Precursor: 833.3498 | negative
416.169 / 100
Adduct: [2M-H]-. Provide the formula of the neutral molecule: C21H22F3N5O. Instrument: Bruker timsTOF Pro 2. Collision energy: 40 eV. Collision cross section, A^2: 291.1.
